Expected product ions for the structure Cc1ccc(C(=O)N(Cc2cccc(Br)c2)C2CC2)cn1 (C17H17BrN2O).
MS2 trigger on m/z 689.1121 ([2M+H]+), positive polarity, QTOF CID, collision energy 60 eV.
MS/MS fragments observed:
major (above 30% of base peak): 345.059. moderate (5-30%): 177.100 176.093 161.073 [C9H9N2O+] 149.086 122.061 [C7H8NO+] 120.046 [C7H6NO+]. minor (below 5%): 162.093 159.093 [C10H11N2+] 137.074 [C7H9N2O+] 132.082.
Collision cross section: 234.2
